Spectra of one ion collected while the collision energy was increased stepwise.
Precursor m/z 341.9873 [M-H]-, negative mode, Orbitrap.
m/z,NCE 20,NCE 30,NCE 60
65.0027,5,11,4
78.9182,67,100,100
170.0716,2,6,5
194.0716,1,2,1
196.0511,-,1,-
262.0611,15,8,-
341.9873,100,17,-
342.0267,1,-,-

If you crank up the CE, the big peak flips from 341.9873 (C15H9BrN3O2-) to 78.9182 (Br-).
FRAGMENTS: 262.0611 C15H8N3O2-, 78.9182 Br-, 65.0027 C4HO-
FORMULA: C15H10BrN3O2
SMILES: O=C(Nc1cnc(-c2ccccc2)nc1)c1ccc(Br)o1
